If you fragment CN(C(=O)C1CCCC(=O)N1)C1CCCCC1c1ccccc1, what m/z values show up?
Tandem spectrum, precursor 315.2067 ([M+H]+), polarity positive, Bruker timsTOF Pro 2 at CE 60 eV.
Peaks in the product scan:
65.0390 4 C5H5+
70.0652 3 C4H8N+
79.0547 2 C6H7+
81.0702 4 C6H9+
91.0546 100 C7H7+
98.0604 13 C5H8NO+
115.0549 4 C9H7+
117.0698 6 C9H9+
